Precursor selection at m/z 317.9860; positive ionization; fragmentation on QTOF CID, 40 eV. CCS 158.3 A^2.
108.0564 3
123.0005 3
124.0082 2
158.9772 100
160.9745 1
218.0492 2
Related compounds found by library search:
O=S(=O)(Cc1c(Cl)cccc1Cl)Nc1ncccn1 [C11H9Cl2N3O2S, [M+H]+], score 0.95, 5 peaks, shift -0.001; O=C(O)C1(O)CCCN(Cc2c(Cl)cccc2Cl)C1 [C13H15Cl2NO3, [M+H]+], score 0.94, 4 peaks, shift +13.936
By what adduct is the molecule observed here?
[M+H]+
Mass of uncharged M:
316.9793
What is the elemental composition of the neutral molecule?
C11H9Cl2N3O2S
Name:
1-(2,4-dichlorophenyl)-N-(pyrimidin-2-yl)methanesulfonamide
Structure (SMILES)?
O=S(=O)(Cc1ccc(Cl)cc1Cl)Nc1ncccn1
